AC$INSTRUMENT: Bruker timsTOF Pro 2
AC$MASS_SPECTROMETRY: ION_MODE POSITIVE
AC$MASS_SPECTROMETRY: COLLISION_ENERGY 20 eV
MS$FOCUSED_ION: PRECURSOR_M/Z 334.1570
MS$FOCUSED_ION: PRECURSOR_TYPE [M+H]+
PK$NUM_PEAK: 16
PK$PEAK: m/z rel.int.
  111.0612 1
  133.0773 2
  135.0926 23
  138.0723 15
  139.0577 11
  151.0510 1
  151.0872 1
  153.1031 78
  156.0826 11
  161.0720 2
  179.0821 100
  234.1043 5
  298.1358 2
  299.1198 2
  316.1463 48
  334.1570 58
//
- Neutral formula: C17H20FN3O3
- Propose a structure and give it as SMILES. O=C(NCc1ccc(CO)c(F)c1)C1CCCOC1c1ccn[nH]1
